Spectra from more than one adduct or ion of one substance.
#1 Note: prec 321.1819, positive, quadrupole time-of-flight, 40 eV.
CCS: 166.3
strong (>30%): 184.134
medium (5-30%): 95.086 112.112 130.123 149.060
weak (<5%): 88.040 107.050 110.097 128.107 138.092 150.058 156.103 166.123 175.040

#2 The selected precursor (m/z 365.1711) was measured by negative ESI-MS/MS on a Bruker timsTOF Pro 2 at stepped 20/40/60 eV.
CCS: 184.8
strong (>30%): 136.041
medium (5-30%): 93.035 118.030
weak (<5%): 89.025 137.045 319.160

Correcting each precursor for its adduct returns 320.1746 from 321.1819 as [M+H]+, 320.1729 from 365.1711 as [M+HCOO]-.
{"formula": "C17H24N2O4", "fragments": "from the [M+HCOO]- precursor, 136.041 C7H6NO2-; 118.030 C7H4NO-; 93.035 C6H5O-", "smiles": "NC(=O)c1ccc(OCCC(=O)N2CCCCC(CO)C2)cc1"}
